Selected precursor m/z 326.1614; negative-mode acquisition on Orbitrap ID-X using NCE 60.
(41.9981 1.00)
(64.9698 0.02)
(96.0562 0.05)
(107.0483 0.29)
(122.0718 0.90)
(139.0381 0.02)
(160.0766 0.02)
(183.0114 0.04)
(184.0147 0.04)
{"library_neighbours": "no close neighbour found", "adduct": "[M-H]-", "neutral_mass": "327.1695", "candidate_formulas": "C16H25NO6 (+1.5 ppm), C17H21N5O2 (-2.6 ppm), C9H23ClFN9O (-3.5 ppm), C11H26ClN5O4 (+4.1 ppm), C15H20F3N5 (+4.9 ppm); 15 CHNOPSFCl formulas within 5 ppm", "formula": "C17H21N5O2", "precursor_ion": "C17H20N5O2-", "diagnostic_ions": "41.9981 = cyanate", "smiles": "CCc1nc(C(C)NC(=O)c2ccc3c(c2)CCN3C(C)=O)n[nH]1"}
